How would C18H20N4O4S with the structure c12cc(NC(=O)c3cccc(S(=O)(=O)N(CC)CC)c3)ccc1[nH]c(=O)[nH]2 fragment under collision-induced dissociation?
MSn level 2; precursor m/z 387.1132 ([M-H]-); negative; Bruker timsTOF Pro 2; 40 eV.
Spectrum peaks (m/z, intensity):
146.0361:213[C7H4N3O-] 147.0437:74 159.0677:58 174.0307:287[C8H4N3O2-] 202.0630:36 251.0704:999 359.0813:34[C16H15N4O4S-] 387.1144:156[C18H19N4O4S-]
CCS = 182.1
